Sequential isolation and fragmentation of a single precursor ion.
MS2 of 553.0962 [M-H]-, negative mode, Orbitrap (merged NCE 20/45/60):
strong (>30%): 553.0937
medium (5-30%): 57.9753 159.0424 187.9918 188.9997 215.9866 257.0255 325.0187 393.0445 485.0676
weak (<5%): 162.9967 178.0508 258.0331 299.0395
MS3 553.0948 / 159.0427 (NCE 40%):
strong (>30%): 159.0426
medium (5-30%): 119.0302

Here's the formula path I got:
C27H17F4N4O3S-, minus C19H11FN4O3S gives C8H6F3-
Chemical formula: C27H18F4N4O3S
Compound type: Organooxygen compounds / Ethers
Structural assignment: N#Cc1c(Oc2ccc(F)c(NC(=O)Cc3cccc(C(F)(F)F)c3)c2)ccc2nc(NC(=O)C3CC3)sc12
